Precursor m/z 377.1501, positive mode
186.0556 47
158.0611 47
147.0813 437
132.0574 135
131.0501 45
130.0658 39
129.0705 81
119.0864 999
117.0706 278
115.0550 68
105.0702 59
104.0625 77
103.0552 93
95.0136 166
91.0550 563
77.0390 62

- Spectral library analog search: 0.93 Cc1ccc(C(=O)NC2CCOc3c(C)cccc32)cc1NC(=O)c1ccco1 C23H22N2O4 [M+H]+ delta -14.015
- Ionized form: [M+H]+
- Neutral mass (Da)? 376.1423
- MolecularFormula: C22H20N2O4
- Determine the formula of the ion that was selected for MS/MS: C22H21N2O4+
- Key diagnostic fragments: 91.0550 = benzyl/tropylium, 77.0390 = phenyl
- Translate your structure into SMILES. C1(NC(=O)c2cccc(NC(=O)c3ccco3)c2)CCOc2c(C)cccc21
- Instrument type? Bruker timsTOF Pro 2
- CE: 60 eV
- Collision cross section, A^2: 196.8
